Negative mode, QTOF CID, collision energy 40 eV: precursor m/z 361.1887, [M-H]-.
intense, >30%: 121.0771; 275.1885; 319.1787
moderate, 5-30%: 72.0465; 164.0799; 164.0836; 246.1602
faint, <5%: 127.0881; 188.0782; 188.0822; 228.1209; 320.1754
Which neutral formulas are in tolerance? C18H26N4O4 (+1.6 ppm), C13H26F4N4O3 (+5.2 ppm), C10H27FN6O7 (+9.5 ppm); 41 CHNOPSFCl formulas within 10 ppm. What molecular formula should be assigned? C18H26N4O4. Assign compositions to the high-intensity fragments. 319.1787 C16H23N4O3-; 275.1885 C15H23N4O-; 121.0771 C7H9N2-. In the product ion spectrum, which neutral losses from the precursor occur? C2H2O (ketene) to 319.1787. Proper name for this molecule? 2-(N-{1-[6-(dimethylamino)pyridine-3-carbonyl]azepan-4-yl}acetamido)acetic acid. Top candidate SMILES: CC(=O)N(CC(=O)O)C1CCCN(C(=O)c2ccc(N(C)C)nc2)CC1.
